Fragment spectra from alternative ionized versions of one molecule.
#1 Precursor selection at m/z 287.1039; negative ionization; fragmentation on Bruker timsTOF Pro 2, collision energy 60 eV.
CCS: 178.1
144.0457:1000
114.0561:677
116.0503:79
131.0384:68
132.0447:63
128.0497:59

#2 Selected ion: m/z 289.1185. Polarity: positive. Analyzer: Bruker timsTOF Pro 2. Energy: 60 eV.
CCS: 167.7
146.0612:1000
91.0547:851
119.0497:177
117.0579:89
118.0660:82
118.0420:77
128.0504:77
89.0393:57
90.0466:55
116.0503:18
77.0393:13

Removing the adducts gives 288.1112 from 287.1039 as [M-H]-, 288.1112 from 289.1185 as [M+H]+.
1. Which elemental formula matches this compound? C15H16N2O4
2. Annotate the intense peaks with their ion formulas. from the [M-H]- precursor, 144.0457 C9H6NO-; 132.0447 C8H6NO-; 131.0384 C8H5NO-; 116.0503 C8H6N-; 114.0561 C5H8NO2-
3. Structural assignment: O=C(CN1Cc2ccccc2C1=O)NC1CC(C(=O)O)C1
